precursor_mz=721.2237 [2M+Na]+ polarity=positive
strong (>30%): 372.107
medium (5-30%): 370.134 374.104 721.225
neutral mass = 349.1169
formula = C15H19ClF3N3O
instrument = Bruker timsTOF Pro 2
collision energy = stepped 20/40/60 eV
ccs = 258.4
